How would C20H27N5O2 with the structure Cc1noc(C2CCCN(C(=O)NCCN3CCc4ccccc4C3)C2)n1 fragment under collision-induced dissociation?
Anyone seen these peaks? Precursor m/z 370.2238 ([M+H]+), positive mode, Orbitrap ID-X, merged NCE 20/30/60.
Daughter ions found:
370.2235 0.05 C20H28N5O2+
237.1345 0.13 C11H17N4O2+
203.1178 1.00 C12H15N2O+
168.1130 0.11 C8H14N3O+
119.0853 0.10 C9H11+
99.0551 0.44 C4H7N2O+
88.0391 0.14
56.0493 0.05 C3H6N+
